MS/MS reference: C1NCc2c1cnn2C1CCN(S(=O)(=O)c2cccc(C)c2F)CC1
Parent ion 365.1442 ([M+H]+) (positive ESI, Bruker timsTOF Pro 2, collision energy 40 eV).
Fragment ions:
Intense (>30%): 109.0450 [C7H6F+] / 173.0070 [C7H6FO2S+] / 254.0646 [C12H13FNO2S+]
Moderate (5-30%): 110.0720 / 125.0401 / 175.1106 / 202.0334 [C8H9FNO2S+] / 256.0774
Collision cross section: 176.2
